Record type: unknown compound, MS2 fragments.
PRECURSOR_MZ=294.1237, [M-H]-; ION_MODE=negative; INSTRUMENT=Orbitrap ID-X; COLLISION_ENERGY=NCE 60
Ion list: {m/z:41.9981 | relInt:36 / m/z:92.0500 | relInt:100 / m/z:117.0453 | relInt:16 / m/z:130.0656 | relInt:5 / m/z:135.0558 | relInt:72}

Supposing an [M-H]- ion, M works out to 294.1237 + 1.0073 = 295.1310 Da.
5 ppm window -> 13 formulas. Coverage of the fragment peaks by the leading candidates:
C12H17F4N3O +0.7 ppm, 91%
C10H14FN9O +1.5 ppm, 100%
C17H17N3O2 -3.7 ppm, 100%
C8H19FN7O2P -4.1 ppm, 93%
Result: C17H17N3O2 (-3.7 ppm, RDBE 11). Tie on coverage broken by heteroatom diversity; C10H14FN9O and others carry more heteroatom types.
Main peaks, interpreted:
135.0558 C7H7N2O-, loss of C10H9NO
130.0656 C9H8N-, loss of C8H8N2O2
117.0453 C7H5N2-, loss of C10H11NO2
92.0500 C6H6N-, loss of C11H10N2O2
41.9981 CNO-, loss of C16H16N2O; cyanate
Substructures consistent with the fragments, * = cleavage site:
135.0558 *Nc1ccc(C(N)=O)cc1
130.0656 *N1CCc2ccccc2C1
92.0500 *Nc1ccc(*)cc1
Candidate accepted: NC(=O)c1ccc(NC(=O)N2CCc3ccccc3C2)cc1, C17H17N3O2.
